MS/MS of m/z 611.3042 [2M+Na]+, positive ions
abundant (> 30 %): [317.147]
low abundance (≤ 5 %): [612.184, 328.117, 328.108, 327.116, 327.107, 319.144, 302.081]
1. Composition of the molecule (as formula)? C15H22N2O4
2. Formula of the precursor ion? C30H44N4NaO8+
3. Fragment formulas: 317.147 C15H22N2NaO4+
4. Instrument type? Bruker timsTOF Pro 2
5. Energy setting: 20 eV
6. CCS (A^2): 245.7
